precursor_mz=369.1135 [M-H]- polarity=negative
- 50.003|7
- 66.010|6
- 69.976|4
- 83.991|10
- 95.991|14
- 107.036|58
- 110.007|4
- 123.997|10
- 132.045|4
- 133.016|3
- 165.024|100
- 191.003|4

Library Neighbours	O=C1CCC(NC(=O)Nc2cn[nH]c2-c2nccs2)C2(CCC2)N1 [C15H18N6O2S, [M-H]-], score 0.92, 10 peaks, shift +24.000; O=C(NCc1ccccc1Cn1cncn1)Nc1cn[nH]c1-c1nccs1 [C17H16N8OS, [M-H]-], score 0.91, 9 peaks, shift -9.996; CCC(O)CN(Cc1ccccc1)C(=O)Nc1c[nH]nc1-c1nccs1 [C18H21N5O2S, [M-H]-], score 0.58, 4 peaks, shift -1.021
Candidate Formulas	C8H22Cl2F2N8O2 (-0.8 ppm), C17H18N6O2S (-1.1 ppm), C13H24Cl2F4N2O (+1.6 ppm), C19H18F4O3 (+4.2 ppm), C11H23ClN6O4S (+4.8 ppm); 63 CHNOPSFCl formulas within 5 ppm
Formula	C17H18N6O2S
Precursor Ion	C17H17N6O2S-
Fragments	165.024 C6H5N4S-, 132.045 C8H6NO-, 107.036 C4H3N4-, 83.991 C3H2NS-, 50.003 C3N-
Smiles	CN(C)C(=O)Cc1ccccc1NC(=O)Nc1cn[nH]c1-c1nccs1
Instrument	Orbitrap ID-X, MSn scans merged into one pseudo-MS2
Collision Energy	stepped or merged NCE 20/30/40/60
